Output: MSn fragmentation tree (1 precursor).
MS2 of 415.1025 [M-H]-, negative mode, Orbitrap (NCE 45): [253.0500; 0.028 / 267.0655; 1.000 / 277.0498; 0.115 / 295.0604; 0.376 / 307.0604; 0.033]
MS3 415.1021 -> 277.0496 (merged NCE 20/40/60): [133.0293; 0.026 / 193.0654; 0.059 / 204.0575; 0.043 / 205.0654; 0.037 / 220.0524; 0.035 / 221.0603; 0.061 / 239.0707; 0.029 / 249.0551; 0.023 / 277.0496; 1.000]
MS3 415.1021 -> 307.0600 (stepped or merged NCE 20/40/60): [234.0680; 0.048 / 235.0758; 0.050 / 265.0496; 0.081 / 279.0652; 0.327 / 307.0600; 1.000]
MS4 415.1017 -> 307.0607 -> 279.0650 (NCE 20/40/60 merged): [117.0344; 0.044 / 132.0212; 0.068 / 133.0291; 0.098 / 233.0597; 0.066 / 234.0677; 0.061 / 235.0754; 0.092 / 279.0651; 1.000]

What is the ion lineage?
C21H19O9- -(C4H10O5)-> C17H9O4-
C21H19O9- -(C3H8O4)-> C18H11O5- -(CO)-> C17H11O4-
MolecularFormula: C21H20O9. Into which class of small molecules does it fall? Phenylpropanoids and polyketides > Isoflavonoids > Isoflavonoid C-glycosides. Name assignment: Puerarin. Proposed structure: O=c1c(-c2ccc(O)cc2)coc2c(C3OC(CO)C(O)C(O)C3O)c(O)ccc12.
